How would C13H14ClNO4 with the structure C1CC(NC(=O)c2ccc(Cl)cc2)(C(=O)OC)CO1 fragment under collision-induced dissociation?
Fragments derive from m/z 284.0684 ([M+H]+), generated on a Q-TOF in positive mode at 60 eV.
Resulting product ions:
m/z;相対強度;帰属
74.0154;0.07;C6H2+
75.0232;0.24;C6H3+
111.0001;1.00;C6H4Cl+
115.0549;0.08;
116.0624;0.10;
138.0110;0.08;C7H5ClN+
138.9952;0.19;C7H4ClO+
139.0061;0.03;
143.0734;0.05;C10H9N+
